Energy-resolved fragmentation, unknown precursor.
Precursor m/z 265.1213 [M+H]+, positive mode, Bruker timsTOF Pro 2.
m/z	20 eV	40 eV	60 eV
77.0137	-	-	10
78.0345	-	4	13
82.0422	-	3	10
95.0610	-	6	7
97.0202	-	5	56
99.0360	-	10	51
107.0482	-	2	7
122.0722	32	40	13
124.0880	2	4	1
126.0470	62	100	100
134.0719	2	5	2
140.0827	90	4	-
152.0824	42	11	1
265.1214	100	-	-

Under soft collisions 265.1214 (C11H14FN6O+) leads; under hard collisions 126.0470 (C5H5FN3+) leads.
Question: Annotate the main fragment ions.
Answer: 152.0824 C7H10N3O+, 140.0827 C6H10N3O+, 126.0470 C5H5FN3+, 99.0360 C4H4FN2+, 97.0202 C4H2FN2+
Question: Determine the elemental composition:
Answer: C11H13FN6O
Question: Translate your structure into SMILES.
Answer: c1nc(NCC2CCOC2c2ncn[nH]2)ncc1F
